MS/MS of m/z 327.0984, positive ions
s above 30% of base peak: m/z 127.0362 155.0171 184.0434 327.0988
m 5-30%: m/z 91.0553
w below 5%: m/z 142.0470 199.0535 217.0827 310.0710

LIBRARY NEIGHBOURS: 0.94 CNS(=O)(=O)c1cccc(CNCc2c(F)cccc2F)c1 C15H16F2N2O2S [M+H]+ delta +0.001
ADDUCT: [M+H]+
FORMULA: C15H16F2N2O2S
FRAGMENTS: 199.0535 C8H11N2O2S+; 184.0434 C8H10NO2S+; 155.0171 C7H7O2S+; 142.0470 C7H6F2N+; 127.0362 C7H5F2+
SMILES: CNS(=O)(=O)c1cccc(CNCc2cc(F)ccc2F)c1
INSTRUMENT: Bruker timsTOF Pro 2
COLLISION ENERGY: 20 eV
